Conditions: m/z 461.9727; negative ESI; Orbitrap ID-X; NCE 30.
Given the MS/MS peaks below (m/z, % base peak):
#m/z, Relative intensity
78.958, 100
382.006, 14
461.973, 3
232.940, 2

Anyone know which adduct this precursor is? [M-H]-
Identify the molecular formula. C15H9ClF6NO5P
SMILES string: C(=O)(Nc1cc(C(F)(F)F)cc(C(F)(F)F)c1)c1cc(Cl)ccc1OP(=O)(O)O
